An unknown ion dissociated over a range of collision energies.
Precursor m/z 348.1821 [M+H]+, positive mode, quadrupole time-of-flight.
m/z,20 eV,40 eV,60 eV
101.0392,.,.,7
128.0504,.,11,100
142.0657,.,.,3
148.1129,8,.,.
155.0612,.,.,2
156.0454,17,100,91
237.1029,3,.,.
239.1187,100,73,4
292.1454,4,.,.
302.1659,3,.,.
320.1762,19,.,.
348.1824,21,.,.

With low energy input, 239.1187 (C15H15N2O+) is the prominent product ion; with high energy input, 128.0504 (C9H6N+) is.
fragments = 239.1187 C15H15N2O+; 156.0454 C10H6NO+; 128.0504 C9H6N+
formula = C20H21N5O
smiles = O=C(c1cccc2cccnc12)N1CCCC1Cn1cc(C2CC2)nn1
